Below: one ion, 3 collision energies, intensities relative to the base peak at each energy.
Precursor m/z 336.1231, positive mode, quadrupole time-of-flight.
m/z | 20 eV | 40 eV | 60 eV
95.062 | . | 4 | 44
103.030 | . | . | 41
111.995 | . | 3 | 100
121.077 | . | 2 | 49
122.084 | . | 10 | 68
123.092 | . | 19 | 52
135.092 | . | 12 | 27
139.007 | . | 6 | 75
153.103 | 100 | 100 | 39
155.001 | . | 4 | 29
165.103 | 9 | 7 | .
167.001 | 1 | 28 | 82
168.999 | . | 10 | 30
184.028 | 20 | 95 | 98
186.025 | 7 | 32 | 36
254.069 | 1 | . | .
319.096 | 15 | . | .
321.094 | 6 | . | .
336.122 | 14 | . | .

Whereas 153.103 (C8H13N2O+) is the most intense fragment under gentle conditions, 111.995 (C5H3ClN+) prevails under harsh ones.
{"adduct": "[M+H]+", "fragments": "319.096 C15H16ClN4O2+, 184.028 C7H7ClN3O+, 167.001 C7H4ClN2O+, 155.001 C6H4ClN2O+, 153.103 C8H13N2O+, 139.007 C6H4ClN2+, 135.092 C8H11N2+, 123.092 C7H11N2+", "formula": "C15H18ClN5O2", "smiles": "Cn1nccc1C1OCCC1CNc1ncc(C(N)=O)cc1Cl"}
